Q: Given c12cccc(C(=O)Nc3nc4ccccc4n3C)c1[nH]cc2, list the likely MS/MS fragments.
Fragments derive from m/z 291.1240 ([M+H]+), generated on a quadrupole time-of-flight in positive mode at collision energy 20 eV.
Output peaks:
116.050 / 3 C8H6N+; 144.045 / 100 C9H6NO+; 148.088 / 44 C8H10N3+; 174.067 / 8 C9H8N3O+; 291.125 / 36 C17H15N4O+
